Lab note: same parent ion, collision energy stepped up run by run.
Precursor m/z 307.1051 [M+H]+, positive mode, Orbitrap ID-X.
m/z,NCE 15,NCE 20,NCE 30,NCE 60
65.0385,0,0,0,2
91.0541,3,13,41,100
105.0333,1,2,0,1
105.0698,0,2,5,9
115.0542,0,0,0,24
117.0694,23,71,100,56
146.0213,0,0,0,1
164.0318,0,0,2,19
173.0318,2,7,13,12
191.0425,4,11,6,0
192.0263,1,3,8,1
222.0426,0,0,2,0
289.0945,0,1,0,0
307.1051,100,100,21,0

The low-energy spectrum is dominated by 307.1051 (C16H14F3N2O+), the high-energy spectrum by 91.0541 (C7H7+).
- Chemical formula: C16H13F3N2O
- Name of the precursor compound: (S)-4-Benzyl-2-(5-(trifluoromethyl)pyridin-2-yl)-4,5-dihydrooxazole
- Annotated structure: FC(F)(F)c1ccc(C2=NC(Cc3ccccc3)CO2)nc1
